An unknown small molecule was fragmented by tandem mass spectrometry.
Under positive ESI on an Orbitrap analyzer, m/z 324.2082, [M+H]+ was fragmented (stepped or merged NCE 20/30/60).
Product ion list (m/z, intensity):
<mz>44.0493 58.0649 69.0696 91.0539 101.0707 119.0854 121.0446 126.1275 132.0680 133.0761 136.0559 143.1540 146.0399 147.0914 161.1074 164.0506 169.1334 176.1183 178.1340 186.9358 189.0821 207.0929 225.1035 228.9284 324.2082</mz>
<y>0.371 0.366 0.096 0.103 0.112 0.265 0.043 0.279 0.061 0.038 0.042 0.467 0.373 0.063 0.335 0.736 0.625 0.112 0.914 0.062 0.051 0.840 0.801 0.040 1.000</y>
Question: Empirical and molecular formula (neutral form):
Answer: C17H26FN3O2
Question: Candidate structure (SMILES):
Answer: CN(CCNC(=O)NCC(O)c1cccc(F)c1)C1CCCC1
